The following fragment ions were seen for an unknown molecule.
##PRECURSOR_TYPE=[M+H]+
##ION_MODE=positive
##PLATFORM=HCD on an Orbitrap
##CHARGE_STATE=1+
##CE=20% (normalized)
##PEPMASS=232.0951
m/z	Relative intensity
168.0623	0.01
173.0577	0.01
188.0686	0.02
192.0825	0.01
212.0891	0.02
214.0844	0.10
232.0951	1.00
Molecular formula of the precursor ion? C11H13F3NO+
Formula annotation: C11H12F3NO
How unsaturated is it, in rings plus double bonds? 5
What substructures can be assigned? secondary amine; benzene ring; morpholine; trifluoromethyl
Q: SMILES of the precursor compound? FC(F)(F)c1cccc(C2CNCCO2)c1
Substance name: Flumexadol
